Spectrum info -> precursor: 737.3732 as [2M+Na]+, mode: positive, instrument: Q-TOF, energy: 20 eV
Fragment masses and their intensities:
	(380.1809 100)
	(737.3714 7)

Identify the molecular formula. C19H26F3NO2.
